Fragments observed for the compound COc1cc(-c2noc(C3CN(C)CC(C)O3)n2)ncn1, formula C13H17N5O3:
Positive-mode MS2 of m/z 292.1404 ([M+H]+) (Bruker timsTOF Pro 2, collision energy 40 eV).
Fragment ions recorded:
strong (>30%): 86.097 [C5H12N+] 114.092 [C6H12NO+] 136.051 [C6H6N3O+]
medium (5-30%): 70.066 [C4H8N+] 84.082 [C5H10N+] 96.081 [C6H10N+] 110.035 [C4H4N3O+] 151.062 [C6H7N4O+]
weak (<5%): 95.025 [C4H3N2O+] 109.041 [C5H5N2O+] 138.030 [C5H4N3O2+] 179.058 [C7H7N4O2+]
CCS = 170.3
